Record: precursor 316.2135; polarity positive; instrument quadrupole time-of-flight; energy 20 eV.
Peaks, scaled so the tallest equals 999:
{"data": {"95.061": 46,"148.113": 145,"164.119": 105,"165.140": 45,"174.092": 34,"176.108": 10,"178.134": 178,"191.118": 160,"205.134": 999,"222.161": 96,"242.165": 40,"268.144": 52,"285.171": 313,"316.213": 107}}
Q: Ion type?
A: [M+H]+
Q: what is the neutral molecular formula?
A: C17H25N5O
Q: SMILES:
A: CNC(=O)c1ccc(C2CCCCN2Cc2n[nH]cc2C)n1C
